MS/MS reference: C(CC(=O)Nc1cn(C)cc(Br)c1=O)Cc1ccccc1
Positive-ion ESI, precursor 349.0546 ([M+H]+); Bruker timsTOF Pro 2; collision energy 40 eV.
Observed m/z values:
{91.0551, 68} / {124.0637, 73} / {129.0708, 40} / {147.0811, 25} / {202.9820, 1000} / {331.0455, 28}
CCS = 167.3
